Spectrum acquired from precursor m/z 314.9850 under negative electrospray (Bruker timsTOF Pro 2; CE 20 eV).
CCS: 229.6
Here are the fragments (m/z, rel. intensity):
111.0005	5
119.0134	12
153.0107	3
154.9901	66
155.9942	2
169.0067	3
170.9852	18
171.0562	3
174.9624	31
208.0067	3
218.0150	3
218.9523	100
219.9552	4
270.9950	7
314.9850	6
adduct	[M-H]-
fragments	270.9950 C10H8ClN2O3S-, 218.9523 C7H4ClO4S-, 174.9624 C6H4ClO2S-, 154.9901 C7H4ClO2-, 119.0134 C7H3O2-
neutral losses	CO2 (carbon dioxide) to 270.9950
formula	C11H9ClN2O5S
groups	carboxylic acid, aniline nitrogen, sulfonamide, benzene ring, aryl chloride
smiles	Cc1oncc1NS(=O)(=O)c1ccc(C(=O)O)cc1Cl
